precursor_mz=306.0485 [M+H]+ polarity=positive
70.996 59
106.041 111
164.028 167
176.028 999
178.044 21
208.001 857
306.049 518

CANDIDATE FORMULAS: C12H11N5OS2 (+2.4 ppm), C10H2F3N9 (+8.8 ppm), C10H21Cl2NOS2 (-9.6 ppm); 65 CHNOPSFCl formulas within 10 ppm
FORMULA: C12H11N5OS2
SMILES: Cc1nnc(CSCc2csc(-c3ncccn3)n2)o1
INSTRUMENT: Bruker timsTOF Pro 2
COLLISION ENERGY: stepped 20/40/60 eV
CCS: 161.3
